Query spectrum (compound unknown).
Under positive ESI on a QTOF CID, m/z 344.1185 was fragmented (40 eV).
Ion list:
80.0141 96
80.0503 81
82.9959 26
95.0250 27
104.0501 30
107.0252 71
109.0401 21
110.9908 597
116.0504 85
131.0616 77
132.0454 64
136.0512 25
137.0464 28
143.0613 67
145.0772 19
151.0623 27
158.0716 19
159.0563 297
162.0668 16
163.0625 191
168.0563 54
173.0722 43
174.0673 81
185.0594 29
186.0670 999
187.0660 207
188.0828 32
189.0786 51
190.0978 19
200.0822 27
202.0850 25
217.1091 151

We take [M+H]+, so the intact neutral weighs 344.1185 - 1.0073 = 343.1112 Da.
The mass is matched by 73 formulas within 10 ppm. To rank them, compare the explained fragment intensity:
C11H12F3N9O -1.4 ppm, 100%
C16H17N5O2S +2.7 ppm, 100%
C8H13F4N9O2 -4.7 ppm, 100%
Same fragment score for C16H17N5O2S and C11H12F3N9O; reported formula C16H17N5O2S (error +2.7 ppm, RDBE 11).
Product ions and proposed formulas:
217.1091 C11H13N4O+, loss of C5H5NOS
186.0670 C10H8N3O+, loss of C6H10N2OS
174.0673 C9H8N3O+, loss of C7H10N2OS
163.0625 C7H7N4O+, loss of C9H11NOS
110.9908 C5H3OS+, loss of C11H15N5O
Bond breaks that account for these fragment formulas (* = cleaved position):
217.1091 *C1CCN(c2ncnc3onc(C)c23)CC1
110.9908 *C(=O)c1ccsc1
Assigned: N-(1-{3-methyl-[1,2]oxazolo[5,4-d]pyrimidin-4-yl}piperidin-4-yl)thiophene-3-carboxamide / C16H17N5O2S / n1cnc(N2CCC(NC(=O)c3ccsc3)CC2)c2c(C)noc12
